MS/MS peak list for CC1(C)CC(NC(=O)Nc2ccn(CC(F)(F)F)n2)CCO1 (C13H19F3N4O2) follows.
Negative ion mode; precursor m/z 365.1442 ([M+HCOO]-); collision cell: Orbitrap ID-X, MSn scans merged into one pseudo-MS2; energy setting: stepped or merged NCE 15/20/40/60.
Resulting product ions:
{"msms": [[44.998, 100], [164.044, 14, "C5H5F3N3-"], [319.139, 10, "C13H18F3N4O2-"], [96.025, 5], [81.033, 3, "C3H3N3-"], [67.030, 2, "C3H3N2-"]]}
